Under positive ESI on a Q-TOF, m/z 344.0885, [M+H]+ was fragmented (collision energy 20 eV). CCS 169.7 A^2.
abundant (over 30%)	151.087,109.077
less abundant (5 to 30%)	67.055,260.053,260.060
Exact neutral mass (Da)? 343.0802
Formulas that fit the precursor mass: C14H15F2N3O3S (+2.9 ppm), C10H14FN9S2 (+4.3 ppm), C17H11F6N (+4.8 ppm), C13H18Cl2F3N3 (-5.1 ppm); 89 CHNOPSFCl formulas within 10 ppm
Based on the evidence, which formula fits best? C14H15F2N3O3S
Assign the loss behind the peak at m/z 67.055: C9H9F2N3O3S
State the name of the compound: 2,5-difluoro-N-[1-(5-methyl-1,2,4-oxadiazol-3-yl)cyclopentyl]benzene-1-sulfonamide
Elucidated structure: Cc1nc(C2(NS(=O)(=O)c3cc(F)ccc3F)CCCC2)no1
